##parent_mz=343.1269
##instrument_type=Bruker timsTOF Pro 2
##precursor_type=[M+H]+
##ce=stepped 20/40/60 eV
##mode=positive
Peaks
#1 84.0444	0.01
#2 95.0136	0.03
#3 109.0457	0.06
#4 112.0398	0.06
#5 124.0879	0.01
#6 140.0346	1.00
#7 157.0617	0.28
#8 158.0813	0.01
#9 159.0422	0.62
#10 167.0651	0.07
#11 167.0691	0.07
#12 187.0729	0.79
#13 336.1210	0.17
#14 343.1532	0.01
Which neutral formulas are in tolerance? C9H17F3N8OS (-0.6 ppm), C16H17F3N2O3 (+1.5 ppm), C14H22F3O4P (-3.4 ppm), C10H22N4O7S (-3.8 ppm), C13H21F3N2O3S (-8.4 ppm); 77 CHNOPSFCl formulas within 10 ppm
What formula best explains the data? C16H17F3N2O3
Assign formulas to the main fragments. 187.0729 C10H10F3+; 167.0691 C9H11O3+; 167.0651 C10H9F2+; 157.0617 C6H9N2O3+; 140.0346 C6H6NO3+; 112.0398 C5H6NO2+
Determine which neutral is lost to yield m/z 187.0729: C6H8N2O3
Structure, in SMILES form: CC(C)(NC(=O)CC1CC(=O)NC1=O)c1cccc(C(F)(F)F)c1
